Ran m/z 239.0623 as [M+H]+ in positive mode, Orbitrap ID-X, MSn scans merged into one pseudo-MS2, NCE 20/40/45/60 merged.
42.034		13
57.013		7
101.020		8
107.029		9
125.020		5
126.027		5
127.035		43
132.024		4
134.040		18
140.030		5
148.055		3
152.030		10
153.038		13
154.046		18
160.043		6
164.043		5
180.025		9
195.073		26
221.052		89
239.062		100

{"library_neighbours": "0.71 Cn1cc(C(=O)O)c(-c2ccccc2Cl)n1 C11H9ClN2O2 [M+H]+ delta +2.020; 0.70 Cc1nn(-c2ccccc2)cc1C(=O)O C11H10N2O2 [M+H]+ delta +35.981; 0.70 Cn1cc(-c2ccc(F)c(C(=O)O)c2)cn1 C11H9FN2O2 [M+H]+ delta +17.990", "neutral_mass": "238.0554", "formula": "C11H8F2N2O2", "precursor_ion": "C11H9F2N2O2+", "groups": "carboxylic acid; benzene ring; pyrazole; aryl fluoride", "smiles": "Cn1cc(C(=O)O)c(-c2ccc(F)cc2F)n1"}
